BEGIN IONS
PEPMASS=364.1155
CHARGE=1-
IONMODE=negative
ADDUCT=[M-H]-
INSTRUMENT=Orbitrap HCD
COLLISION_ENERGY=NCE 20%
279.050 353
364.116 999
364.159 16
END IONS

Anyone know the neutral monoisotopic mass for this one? 365.1239. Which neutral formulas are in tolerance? C15H25FNO4PS (+0.5 ppm), C13H20FN3O8 (-1.8 ppm), C19H18F3NO3 (-3.0 ppm); 49 CHNOPSFCl formulas within 5 ppm. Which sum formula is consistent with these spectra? C19H18F3NO3. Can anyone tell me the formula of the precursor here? C19H17F3NO3-. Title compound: N-[4-(tetrahydro-2-furanylmethoxy)phenyl]-3-(trifluoromethyl)benzamide. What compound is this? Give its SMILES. O=C(Nc1ccc(OCC2CCCO2)cc1)c1cccc(C(F)(F)F)c1.
